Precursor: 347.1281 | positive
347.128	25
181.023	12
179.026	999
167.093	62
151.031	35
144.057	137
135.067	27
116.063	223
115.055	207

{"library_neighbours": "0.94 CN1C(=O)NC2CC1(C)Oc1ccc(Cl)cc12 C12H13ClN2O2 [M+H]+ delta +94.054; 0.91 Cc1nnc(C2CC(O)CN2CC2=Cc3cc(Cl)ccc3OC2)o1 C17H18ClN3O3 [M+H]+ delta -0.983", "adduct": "[M+H]+", "neutral_mass": "346.1197", "candidate_formulas": "C17H19ClN4O2 (+3.4 ppm), C14H25ClF2O3S (+7.9 ppm), C10H24ClFN6S2 (+9.2 ppm); 87 CHNOPSFCl formulas within 10 ppm", "formula": "C17H19ClN4O2", "fragments": "179.026 C10H8ClO+, 167.093 C7H11N4O+, 151.031 C9H8Cl+, 116.063 C9H8+, 115.055 C9H7+", "smiles": "O(C)C1CC(c2ncn[nH]2)N(CC2=Cc3cc(Cl)ccc3OC2)C1", "instrument": "Bruker timsTOF Pro 2", "collision_energy": "20/40/60 eV combined"}
